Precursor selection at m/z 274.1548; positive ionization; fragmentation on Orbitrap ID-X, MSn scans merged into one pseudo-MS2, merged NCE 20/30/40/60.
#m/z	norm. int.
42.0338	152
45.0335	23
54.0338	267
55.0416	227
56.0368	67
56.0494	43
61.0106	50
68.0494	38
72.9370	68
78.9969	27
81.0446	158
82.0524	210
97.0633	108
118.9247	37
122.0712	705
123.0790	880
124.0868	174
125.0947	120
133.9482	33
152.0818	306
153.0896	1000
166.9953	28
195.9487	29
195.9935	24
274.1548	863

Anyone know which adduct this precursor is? [M+H]+. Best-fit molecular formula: C15H19N3O2. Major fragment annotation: 153.0896 C7H11N3O+, 123.0790 C6H9N3+, 122.0712 C6H8N3+. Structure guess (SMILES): CCc1ccccc1OCc1nnc2n1CCOCC2.
